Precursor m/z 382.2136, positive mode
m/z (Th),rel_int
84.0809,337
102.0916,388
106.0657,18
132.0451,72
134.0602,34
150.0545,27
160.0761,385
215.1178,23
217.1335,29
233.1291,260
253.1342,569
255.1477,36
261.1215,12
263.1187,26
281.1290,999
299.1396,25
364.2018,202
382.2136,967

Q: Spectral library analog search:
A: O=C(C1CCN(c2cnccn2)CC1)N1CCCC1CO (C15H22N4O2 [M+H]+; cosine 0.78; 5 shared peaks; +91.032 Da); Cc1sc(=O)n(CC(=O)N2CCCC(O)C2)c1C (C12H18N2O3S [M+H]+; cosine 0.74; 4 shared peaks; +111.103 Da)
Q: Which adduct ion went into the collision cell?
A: [M+H]+
Q: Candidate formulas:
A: C22H27N3O3 (+2.8 ppm), C12H31N9OS2 (-7.8 ppm), C20H26F3N3O (+9.3 ppm); 49 CHNOPSFCl formulas within 10 ppm
Q: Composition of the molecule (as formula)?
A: C22H27N3O3
Q: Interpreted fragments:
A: 281.1290 C17H17N2O2+, 253.1342 C16H17N2O+, 160.0761 C10H10NO+, 102.0916 C5H12NO+, 84.0809 C5H10N+
Q: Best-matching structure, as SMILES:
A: Cc1cccc(NC(=O)CNc2ccccc2C(=O)N2CCCC2CO)c1C
Q: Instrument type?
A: Bruker timsTOF Pro 2
Q: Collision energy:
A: 20 eV
Q: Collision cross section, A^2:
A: 195.6
